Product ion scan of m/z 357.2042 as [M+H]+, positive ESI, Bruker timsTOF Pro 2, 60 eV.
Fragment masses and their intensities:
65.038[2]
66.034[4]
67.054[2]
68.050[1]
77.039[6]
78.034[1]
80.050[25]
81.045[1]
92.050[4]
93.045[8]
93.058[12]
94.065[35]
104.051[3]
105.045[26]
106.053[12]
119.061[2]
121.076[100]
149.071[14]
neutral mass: 356.1961
precursor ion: C18H25N6O2+
fragments: 149.071 C8H9N2O+; 121.076 C7H9N2+; 106.053 C6H6N2+; 105.045 C6H5N2+; 93.058 C6H7N+; 93.045 C5H5N2+; 92.050 C6H6N+; 80.050 C5H6N+
formula: C18H24N6O2
rdbe: 10
groups: amide; phenol; aniline nitrogen; pyrrolidine; pyrazole; pyrimidine
smiles: CN(C)c1nc(O)cc(C2CCN(C(=O)c3cnn(C)c3C3CC3)C2)n1
